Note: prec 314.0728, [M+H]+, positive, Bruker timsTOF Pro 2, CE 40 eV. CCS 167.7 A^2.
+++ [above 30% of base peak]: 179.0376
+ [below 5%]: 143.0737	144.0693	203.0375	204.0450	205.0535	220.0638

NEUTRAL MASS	313.0652
FORMULA	C13H16ClN3O2S
PRECURSOR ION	C13H17ClN3O2S+
FRAGMENTS	179.0376 C9H8ClN2+
SMILES	C1CN(S(=O)(=O)CC)CCN1c1ccc(Cl)cc1C#N
